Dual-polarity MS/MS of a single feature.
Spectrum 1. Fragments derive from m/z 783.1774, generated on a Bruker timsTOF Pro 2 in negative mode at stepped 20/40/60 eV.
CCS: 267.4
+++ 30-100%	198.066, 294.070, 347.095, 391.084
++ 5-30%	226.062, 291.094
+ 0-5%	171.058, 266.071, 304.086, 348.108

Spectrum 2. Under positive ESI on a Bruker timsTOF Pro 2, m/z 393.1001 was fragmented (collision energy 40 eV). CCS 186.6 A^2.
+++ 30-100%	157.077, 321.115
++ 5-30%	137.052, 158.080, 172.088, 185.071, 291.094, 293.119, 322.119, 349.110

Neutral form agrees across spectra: 392.0923 from 783.1774 as [2M-H]-; 392.0928 from 393.1001 as [M+H]+.
FORMULA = C20H13FN4O4
FRAGMENTS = from the [M+H]+ precursor, 349.110 C19H14FN4O2+, 321.115 C18H14FN4O+, 293.119 C17H14FN4+
SMILES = O=C1CCC2(C(=O)O)N1c1ccccc1-c1nc(=O)c(-c3ccc(F)cc3)nn12
